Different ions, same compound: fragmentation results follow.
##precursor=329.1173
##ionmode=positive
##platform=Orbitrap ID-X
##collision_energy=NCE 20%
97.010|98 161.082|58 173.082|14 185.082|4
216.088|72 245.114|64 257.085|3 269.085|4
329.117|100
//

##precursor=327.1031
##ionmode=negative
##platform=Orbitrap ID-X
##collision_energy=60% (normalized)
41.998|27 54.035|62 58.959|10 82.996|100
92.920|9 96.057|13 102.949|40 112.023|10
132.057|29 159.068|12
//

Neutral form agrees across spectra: 328.1100 from 329.1173 as [M+H]+; 328.1104 from 327.1031 as [M-H]-.
What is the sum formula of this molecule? C15H16N6OS
Major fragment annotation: from the [M+H]+ precursor, 245.114 C11H13N6O+; 216.088 C10H10N5O+; 173.082 C9H9N4+; 161.082 C8H9N4+; 97.010 C5H5S+
Report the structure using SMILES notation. Cn1nc(-c2cnccn2)cc1CNC(=O)NCc1cccs1
